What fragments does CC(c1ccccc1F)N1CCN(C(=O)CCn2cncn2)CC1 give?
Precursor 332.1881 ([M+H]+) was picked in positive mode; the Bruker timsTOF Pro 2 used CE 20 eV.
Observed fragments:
103.054 3 C8H7+
123.061 62 C8H8F+
124.051 6 C5H6N3O+
141.103 37 C7H13N2O+
192.125 4 C9H14N5+
210.135 100 C9H16N5O+
263.156 4 C15H20FN2O+
332.188 32 C17H23FN5O+
Ion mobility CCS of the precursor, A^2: 173.6
